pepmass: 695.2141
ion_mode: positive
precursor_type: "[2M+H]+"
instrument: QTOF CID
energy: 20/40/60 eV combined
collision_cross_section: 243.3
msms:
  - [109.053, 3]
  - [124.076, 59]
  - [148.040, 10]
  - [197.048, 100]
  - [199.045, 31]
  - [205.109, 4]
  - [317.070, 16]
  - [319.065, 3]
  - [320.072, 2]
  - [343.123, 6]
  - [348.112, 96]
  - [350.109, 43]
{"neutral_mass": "347.1037", "formula": "C17H18ClN3O3", "fragments": "348.112 C17H19ClN3O3+; 197.048 C9H10ClN2O+; 148.040 C8H6NO2+; 124.076 C7H10NO+", "groups": "amide, methoxy, aniline nitrogen, benzene ring, aryl chloride", "smiles": "c1ccc(OC)c(NC(=O)CNc2cc(C(=O)NC)ccc2Cl)c1", "name": "4-chloro-3-({[(2-methoxyphenyl)carbamoyl]methyl}amino)-N-methylbenzamide"}
